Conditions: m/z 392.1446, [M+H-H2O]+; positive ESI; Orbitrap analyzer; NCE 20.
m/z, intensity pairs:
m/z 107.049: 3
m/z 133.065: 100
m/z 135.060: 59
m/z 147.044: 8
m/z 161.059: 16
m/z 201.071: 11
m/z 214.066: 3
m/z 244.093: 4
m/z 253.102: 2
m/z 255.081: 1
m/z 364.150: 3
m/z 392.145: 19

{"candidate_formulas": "C12H24N7O7P (+1.0 ppm), C14H28ClN7OS2 (-1.6 ppm), C24H21F2NO3 (-2.6 ppm), C18H26ClF2NO5 (+2.8 ppm); 74 CHNOPSFCl formulas within 5 ppm", "formula": "C24H21F2NO3", "precursor_ion": "C24H20F2NO2+", "fragments": "201.071 C13H10FO+, 161.059 C10H9O2+, 147.044 C9H7O2+, 135.060 C9H8F+, 133.065 C9H9O+", "class": "Beta lactams", "name": "Ezetimibe", "smiles": "O=C1C(CCC(O)c2ccc(F)cc2)C(c2ccc(O)cc2)N1c1ccc(F)cc1"}
